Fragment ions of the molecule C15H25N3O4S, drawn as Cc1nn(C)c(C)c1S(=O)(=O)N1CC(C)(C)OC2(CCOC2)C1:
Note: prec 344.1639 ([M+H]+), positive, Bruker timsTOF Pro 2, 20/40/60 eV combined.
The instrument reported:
peaks:
  82.0664: 8  # C5H8N+
  83.0499: 8  # C5H7O+
  84.0815: 54  # C5H10N+
  85.0644: 7  # C5H9O+
  109.0766: 17  # C6H9N2+
  110.0841: 24  # C6H10N2+
  111.0922: 5  # C6H11N2+
  123.0927: 6
  125.0715: 7
  128.0716: 3  # C6H10NO2+
  154.1232: 13  # C9H16NO+
  157.0430: 19  # C6H9N2OS+
  170.1181: 16  # C9H16NO2+
  171.1257: 66  # C9H17NO2+
  173.0384: 100
  256.1128: 22  # C11H18N3O2S+
  258.1280: 4  # C11H20N3O2S+
  274.1254: 3
  326.1535: 4  # C15H24N3O3S+
  344.1640: 54  # C15H26N3O4S+
CCS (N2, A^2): 177.9
